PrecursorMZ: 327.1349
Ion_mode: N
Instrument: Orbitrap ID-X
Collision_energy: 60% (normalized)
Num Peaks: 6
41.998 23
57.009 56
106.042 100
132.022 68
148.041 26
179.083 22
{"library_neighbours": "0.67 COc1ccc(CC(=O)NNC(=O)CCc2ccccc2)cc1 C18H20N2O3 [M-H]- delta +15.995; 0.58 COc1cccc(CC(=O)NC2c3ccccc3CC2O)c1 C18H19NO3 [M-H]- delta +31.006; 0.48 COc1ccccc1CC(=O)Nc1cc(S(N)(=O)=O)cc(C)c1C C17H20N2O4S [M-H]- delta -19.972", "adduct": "[M-H]-", "candidate_formulas": "C18H20N2O4 (-0.4 ppm), C11H26ClN4O3P (-2.8 ppm), C12H26Cl2N4O2 (-3.4 ppm); 26 CHNOPSFCl formulas within 5 ppm", "formula": "C18H20N2O4", "precursor_ion": "C18H19N2O4-", "groups": "amide, methoxy, benzene ring", "smiles": "COc1ccc(CC(=O)NNC(=O)Cc2ccc(OC)cc2)cc1"}
